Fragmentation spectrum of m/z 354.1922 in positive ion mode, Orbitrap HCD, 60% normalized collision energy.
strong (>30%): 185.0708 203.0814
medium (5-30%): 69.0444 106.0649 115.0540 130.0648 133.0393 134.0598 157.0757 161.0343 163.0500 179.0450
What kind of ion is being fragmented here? [M+H]+. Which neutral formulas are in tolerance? C15H28FNO7 (-0.2 ppm), C11H24F5N5O2 (-0.3 ppm), C19H23N5O2 (-0.7 ppm), C18H27NO6 (+3.1 ppm), C13H29Cl2N7 (-3.5 ppm); 17 CHNOPSFCl formulas within 5 ppm. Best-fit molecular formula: C19H23N5O2. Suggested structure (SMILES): Cc1cc(C(=O)N2CCCC(n3ccnc3)C2)c2c(C(C)C)noc2n1.
